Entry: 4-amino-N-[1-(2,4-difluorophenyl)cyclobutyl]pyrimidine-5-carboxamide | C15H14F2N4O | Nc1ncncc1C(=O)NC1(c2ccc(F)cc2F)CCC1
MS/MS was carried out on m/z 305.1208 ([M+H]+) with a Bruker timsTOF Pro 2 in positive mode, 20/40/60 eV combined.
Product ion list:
95.024 15
99.023 3
119.030 12 C8H4F+
122.036 51 C5H4N3O+
127.036 85 C7H5F2+
139.036 29 C8H5F2+
139.062 100 C5H7N4O+
147.036 3
147.061 5
152.044 5 C9H6F2+
167.067 76 C10H9F2+
305.122 49 C15H15F2N4O+
CCS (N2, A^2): 172.1
